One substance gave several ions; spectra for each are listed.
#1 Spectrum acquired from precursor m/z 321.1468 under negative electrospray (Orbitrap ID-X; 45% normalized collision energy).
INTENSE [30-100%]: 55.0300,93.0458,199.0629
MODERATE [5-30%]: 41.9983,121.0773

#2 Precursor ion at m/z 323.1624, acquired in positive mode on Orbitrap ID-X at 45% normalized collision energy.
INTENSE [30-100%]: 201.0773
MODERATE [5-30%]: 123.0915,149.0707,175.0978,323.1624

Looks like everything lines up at 322.1541 from 321.1468 as [M-H]-; 322.1551 from 323.1624 as [M+H]+ neutral.
- What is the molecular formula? C17H18N6O
- Fragmentation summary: from the [M-H]- precursor, 199.0629 C10H7N4O-, 121.0773 C7H9N2-, 41.9983 CNO-
- SMILES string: C(=O)(Nc1cccc(-c2nncn2C)c1)c1cncnc1C(C)C
